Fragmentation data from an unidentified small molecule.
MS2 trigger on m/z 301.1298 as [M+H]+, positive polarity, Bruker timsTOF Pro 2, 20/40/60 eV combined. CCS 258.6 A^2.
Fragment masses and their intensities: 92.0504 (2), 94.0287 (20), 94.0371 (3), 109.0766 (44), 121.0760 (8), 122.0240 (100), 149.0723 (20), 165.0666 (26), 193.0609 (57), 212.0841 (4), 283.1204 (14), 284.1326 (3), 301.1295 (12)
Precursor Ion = C15H17N4O3+
Fragments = 193.0609 C9H9N2O3+, 165.0666 C8H9N2O2+, 149.0723 C8H9N2O+, 122.0240 C6H4NO2+, 109.0766 C6H9N2+
Formula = C15H16N4O3
Rdbe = 10
Smiles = Cc1ccnc(NC(=O)CN(C)C(=O)c2ccc(O)nc2)c1
